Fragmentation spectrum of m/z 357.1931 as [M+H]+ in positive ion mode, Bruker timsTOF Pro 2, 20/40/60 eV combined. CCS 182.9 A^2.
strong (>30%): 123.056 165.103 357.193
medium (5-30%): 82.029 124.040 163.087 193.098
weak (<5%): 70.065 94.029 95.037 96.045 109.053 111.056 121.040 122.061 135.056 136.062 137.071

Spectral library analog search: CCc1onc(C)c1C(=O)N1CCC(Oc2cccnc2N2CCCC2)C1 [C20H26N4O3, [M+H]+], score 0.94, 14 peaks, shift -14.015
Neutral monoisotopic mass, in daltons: 356.1848
Top-ranked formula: C19H24N4O3
What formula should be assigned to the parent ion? C19H25N4O3+
Which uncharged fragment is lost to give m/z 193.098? C9H12N2O
Candidate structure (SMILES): Cc1noc(C)c1C(=O)N1CCC(Oc2cccnc2N2CCCC2)C1
